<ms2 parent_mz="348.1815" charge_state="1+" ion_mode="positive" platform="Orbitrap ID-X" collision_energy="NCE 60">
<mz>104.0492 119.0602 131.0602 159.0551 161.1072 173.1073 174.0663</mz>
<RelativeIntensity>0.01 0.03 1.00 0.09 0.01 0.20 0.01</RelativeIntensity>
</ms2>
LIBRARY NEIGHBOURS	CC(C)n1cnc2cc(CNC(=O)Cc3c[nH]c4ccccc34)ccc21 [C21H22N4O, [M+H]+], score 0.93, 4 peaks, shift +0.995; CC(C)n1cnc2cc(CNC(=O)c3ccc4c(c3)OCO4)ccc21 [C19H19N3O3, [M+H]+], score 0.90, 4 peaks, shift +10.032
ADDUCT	[M+H]+
FORMULA	C20H21N5O
SMILES	c12ccc(CNC(=O)c3nn(C)c4ccccc34)cc1ncn2C(C)C
NAME	1-METHYL-N-{[1-(PROPAN-2-YL)-1H-1,3-BENZODIAZOL-5-YL]METHYL}-1H-INDAZOLE-3-CARBOXAMIDE
